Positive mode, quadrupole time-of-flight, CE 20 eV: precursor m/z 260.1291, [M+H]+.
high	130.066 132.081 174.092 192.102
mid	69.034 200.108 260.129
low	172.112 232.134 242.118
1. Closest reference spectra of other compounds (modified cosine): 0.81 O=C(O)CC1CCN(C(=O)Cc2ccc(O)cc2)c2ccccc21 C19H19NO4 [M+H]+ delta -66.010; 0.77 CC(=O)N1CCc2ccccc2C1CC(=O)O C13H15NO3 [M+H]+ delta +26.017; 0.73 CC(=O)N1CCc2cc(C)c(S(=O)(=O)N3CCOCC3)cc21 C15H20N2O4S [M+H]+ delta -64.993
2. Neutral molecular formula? C15H17NO3
3. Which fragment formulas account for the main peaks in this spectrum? 200.108 C13H14NO+; 192.102 C11H14NO2+; 174.092 C11H12NO+; 132.081 C9H10N+; 130.066 C9H8N+; 69.034 C4H5O+
4. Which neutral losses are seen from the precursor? C2H4O2 (acetic acid) to 200.108
5. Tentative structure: c1cccc2c1N(C(=O)C1CC1)CCC2CC(=O)O
6. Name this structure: 2-(1-cyclopropanecarbonyl-1,2,3,4-tetrahydroquinolin-4-yl)acetic acid
